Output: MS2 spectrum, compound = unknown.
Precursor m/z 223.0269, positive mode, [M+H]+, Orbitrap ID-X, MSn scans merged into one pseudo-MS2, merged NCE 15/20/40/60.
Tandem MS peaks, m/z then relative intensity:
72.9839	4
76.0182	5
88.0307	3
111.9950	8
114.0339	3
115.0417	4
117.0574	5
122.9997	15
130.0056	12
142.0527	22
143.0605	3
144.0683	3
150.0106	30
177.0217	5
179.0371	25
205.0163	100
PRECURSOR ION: C10H8ClN2O2+
FRAGMENTS: 205.0163 C10H6ClN2O+, 179.0371 C9H8ClN2+, 177.0217 C9H6ClN2+, 142.0527 C9H6N2+, 111.9950 C5H3ClN+
FORMULA: C10H7ClN2O2
NAME: 1-(3-chloropyridin-2-yl)-1H-pyrrole-2-carboxylic acid
SMILES: O=C(O)c1cccn1-c1ncccc1Cl
